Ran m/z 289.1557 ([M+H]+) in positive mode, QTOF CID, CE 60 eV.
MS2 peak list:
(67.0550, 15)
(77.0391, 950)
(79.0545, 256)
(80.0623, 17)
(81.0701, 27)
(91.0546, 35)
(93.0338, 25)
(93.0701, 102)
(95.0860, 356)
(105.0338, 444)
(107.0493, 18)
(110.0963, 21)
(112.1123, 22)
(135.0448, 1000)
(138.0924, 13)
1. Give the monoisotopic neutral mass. 288.1474
2. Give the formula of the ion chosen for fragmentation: C16H21N2O3+
3. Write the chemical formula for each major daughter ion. 135.0448 C8H7O2+; 105.0338 C7H5O+; 77.0391 C6H5+
4. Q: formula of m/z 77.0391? C6H5+
5. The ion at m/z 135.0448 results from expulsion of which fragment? C8H14N2O
6. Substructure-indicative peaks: 91.0546 = benzyl/tropylium, 77.0391 = phenyl
7. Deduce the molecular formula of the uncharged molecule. C16H20N2O3
8. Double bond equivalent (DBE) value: 8
9. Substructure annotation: urea, benzene ring, pyrrolidine
10. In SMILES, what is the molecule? O=C(NCc1cccc2c1OCO2)N1CC2CCCC2C1
